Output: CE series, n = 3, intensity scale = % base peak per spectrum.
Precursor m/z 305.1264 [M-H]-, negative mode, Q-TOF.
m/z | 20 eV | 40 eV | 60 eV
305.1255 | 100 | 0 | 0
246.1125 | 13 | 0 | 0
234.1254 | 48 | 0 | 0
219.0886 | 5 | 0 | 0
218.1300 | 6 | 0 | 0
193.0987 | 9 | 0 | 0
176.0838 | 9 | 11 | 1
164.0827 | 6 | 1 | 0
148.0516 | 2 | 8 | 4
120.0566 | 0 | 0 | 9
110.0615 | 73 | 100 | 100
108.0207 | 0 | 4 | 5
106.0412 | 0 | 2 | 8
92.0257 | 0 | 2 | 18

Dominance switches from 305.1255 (C14H17N4O4-) to 110.0615 (C6H8NO-) across the collision energy range.
fragments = 110.0615 C6H8NO-; 92.0257 C4H2N3-
formula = C14H18N4O4
name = 2-methyl-2-{4-[5-(propan-2-yl)-1,2-oxazole-3-amido]-1H-pyrazol-1-yl}propanoic acid
smiles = C(=O)(O)C(C)(C)n1cc(NC(=O)c2cc(C(C)C)on2)cn1
